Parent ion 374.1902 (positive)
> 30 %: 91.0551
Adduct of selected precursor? [M+H]+
Chemical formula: C20H27N3O2S
Interpreted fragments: 91.0551 C7H7+
Structure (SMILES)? Cc1ccncc1S(=O)(=O)N(C)C1CCN(Cc2ccccc2)C(C)C1
Instrument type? Bruker timsTOF Pro 2
Which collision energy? 60 eV
CCS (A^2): 184.9
